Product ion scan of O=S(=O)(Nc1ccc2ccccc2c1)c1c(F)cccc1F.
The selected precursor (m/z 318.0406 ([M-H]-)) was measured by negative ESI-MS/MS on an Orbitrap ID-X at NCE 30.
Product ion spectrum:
82.9602 3
113.0202 4
214.0652 4
234.0713 100
254.0775 6
298.0332 69
318.0393 26
